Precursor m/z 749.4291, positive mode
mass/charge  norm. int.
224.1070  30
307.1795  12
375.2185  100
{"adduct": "[2M+H]+", "formula": "C23H26N4O", "precursor_ion": "C46H53N8O2+", "smiles": "Cc1cc(C)c2nc(C3CC3)cc(C(=O)N3CCCC(n4ccnc4)C3)c2c1", "instrument": "Bruker timsTOF Pro 2", "collision_energy": "20/40/60 eV combined", "ccs": "272.0"}
